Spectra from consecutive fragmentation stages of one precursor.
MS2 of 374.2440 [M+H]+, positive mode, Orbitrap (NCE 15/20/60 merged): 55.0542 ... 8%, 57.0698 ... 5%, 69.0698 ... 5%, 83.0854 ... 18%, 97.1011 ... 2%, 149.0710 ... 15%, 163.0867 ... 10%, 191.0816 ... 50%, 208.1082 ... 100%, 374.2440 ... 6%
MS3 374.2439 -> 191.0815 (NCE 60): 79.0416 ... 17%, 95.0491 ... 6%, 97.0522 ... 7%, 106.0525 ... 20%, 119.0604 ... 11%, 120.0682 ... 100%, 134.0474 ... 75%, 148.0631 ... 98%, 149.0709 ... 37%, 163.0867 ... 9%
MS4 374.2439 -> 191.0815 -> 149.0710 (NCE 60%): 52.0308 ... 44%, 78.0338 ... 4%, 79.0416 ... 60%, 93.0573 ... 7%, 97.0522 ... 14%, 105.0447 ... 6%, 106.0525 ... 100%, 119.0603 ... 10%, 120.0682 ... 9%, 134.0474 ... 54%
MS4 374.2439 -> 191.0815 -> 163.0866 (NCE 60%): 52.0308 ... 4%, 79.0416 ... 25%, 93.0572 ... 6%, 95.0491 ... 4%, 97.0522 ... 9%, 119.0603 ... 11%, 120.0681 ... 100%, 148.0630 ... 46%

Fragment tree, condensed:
C21H32N3O3+ -(C11H21NO)-> C10H11N2O2+ -(C2H2O)-> C8H9N2O+
C21H32N3O3+ -(C11H21NO)-> C10H11N2O2+ -(CO)-> C9H11N2O+
FORMULA	C21H31N3O3
SMILES	c1(OC)ccc2c(c1)n(CCN)c(=O)n2C(=O)C1CC(C)CCC1C(C)C
